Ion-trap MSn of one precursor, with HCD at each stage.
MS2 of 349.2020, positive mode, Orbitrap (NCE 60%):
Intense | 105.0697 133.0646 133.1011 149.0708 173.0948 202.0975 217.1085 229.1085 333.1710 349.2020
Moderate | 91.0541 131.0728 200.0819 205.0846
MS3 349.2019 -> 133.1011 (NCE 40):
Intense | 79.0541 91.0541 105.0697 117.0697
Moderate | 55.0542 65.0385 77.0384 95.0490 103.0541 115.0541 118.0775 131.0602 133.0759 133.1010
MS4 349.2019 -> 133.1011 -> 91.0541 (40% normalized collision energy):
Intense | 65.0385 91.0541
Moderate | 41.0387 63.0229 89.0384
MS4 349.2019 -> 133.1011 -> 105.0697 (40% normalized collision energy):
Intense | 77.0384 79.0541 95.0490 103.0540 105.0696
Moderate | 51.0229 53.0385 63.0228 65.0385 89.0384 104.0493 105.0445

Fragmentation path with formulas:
C21H25N4O+ -(C11H12N4O)-> C10H13+ -(C3H6)-> C7H7+
C21H25N4O+ -(C11H12N4O)-> C10H13+ -(C2H4)-> C8H9+
Question: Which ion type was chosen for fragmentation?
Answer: [M+H]+
Question: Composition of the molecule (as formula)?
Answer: C21H24N4O
Question: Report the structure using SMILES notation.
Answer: Cc1cc(C)n(-c2ccc(C(=O)NCc3ccc(C(C)C)cc3)cn2)n1
Question: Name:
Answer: 6-(3,5-DIMETHYL-1H-PYRAZOL-1-YL)-N-{[4-(PROPAN-2-YL)PHENYL]METHYL}PYRIDINE-3-CARBOXAMIDE
